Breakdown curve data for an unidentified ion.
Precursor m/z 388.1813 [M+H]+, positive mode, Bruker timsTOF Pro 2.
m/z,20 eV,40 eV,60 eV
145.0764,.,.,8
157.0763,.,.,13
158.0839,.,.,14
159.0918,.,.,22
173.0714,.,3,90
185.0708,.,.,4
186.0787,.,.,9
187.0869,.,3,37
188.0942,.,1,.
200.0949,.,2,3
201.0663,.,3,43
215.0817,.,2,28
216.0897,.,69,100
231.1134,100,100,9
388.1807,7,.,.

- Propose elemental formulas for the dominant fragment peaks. 231.1134 C13H15N2O2+, 215.0817 C12H11N2O2+, 187.0869 C11H11N2O+
- Which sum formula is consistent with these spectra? C19H25N5O2S
- Assigned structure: COc1cc(OC)cc(C(Nc2nc(CC(C)C)ns2)c2nccn2C)c1
